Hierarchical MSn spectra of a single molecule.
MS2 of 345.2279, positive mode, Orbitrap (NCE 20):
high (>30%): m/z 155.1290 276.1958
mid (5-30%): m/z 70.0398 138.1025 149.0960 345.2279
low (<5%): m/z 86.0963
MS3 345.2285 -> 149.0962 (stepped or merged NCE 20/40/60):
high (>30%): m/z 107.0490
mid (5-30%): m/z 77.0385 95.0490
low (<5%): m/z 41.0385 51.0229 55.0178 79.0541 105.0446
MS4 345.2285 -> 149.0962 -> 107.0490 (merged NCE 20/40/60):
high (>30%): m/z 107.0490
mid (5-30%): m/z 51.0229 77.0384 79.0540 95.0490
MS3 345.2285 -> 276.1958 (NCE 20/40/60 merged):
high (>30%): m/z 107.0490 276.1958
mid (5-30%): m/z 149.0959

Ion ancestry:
C19H29N4O2+ -(C9H16N4O)-> C10H13O+ -(C3H6)-> C7H7O+
C19H29N4O2+ -(C2H3N3)-> C17H26NO2+
Adduct: [M+H]+
Formula: C19H28N4O2
Smiles: CCCOc1ccc(CCC(=O)NC(Cn2nccn2)C(C)C)cc1
